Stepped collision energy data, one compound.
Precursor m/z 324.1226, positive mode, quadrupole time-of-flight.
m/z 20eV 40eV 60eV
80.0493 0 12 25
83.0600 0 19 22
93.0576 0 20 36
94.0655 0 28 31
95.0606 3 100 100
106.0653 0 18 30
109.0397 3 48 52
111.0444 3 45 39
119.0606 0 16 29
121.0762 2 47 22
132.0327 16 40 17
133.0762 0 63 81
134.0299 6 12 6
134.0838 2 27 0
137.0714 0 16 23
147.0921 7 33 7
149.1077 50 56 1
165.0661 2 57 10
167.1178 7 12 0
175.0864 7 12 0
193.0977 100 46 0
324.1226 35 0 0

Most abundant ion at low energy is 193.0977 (C10H13N2O2+); at high energy it is 95.0606 (C5H7N2+).
- Adduct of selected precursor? [M+H]+
- Neutral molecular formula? C14H18ClN5O2
- Tentative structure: Cc1n[nH]c(NC(=O)C2CCCOC2c2ccnn2C)c1Cl
